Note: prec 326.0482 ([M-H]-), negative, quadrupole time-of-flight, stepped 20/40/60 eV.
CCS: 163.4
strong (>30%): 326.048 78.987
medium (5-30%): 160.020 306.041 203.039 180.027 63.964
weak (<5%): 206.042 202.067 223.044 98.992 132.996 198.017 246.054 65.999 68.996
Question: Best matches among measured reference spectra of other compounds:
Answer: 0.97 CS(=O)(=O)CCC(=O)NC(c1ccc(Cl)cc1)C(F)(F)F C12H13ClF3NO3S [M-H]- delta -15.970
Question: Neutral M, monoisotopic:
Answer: 327.0552
Question: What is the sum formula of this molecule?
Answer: C12H13F4NO3S
Question: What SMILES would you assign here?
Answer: CS(=O)(=O)CCC(=O)NC(c1ccc(F)cc1)C(F)(F)F
